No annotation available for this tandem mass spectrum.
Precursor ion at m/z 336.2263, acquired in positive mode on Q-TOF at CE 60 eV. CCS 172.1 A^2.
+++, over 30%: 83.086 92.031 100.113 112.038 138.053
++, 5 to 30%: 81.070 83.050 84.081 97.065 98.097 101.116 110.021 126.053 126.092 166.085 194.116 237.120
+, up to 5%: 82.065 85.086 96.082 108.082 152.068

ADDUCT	[M+H]+
FORMULA	C16H28F3N3O
GROUPS	tertiary amine, urea, piperidine, trifluoromethyl
SMILES	CC1CCN(C(=O)NCCC2CCN(CC(F)(F)F)CC2)CC1
